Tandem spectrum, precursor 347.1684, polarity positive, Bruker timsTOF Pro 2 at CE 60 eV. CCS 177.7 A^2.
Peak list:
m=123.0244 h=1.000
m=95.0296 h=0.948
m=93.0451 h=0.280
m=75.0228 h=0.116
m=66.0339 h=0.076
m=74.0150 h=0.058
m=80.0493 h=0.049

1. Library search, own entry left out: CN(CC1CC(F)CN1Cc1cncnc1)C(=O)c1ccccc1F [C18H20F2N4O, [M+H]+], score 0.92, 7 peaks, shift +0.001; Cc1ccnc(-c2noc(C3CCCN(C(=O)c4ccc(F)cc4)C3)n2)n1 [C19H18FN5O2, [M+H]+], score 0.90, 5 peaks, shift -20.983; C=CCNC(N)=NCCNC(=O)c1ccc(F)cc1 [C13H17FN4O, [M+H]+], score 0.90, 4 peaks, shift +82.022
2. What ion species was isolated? [M+H]+
3. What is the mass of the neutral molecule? 346.1605
4. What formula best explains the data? C18H20F2N4O
5. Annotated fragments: 123.0244 C7H4FO+; 95.0296 C6H4F+; 93.0451 C5H5N2+
6. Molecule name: 4-fluoro-N-{[(2S,4S)-4-fluoro-1-[(pyrimidin-5-yl)methyl]pyrrolidin-2-yl]methyl}-N-methylbenzamide
7. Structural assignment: CN(CC1CC(F)CN1Cc1cncnc1)C(=O)c1ccc(F)cc1
